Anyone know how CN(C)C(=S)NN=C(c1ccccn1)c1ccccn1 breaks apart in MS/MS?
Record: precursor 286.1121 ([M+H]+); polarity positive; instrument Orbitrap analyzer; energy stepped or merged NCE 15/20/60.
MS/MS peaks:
241.055	100
183.079	63
105.045	23
95.036	21
88.021	3
82.029	3
79.041	86
55.042	6
54.034	5
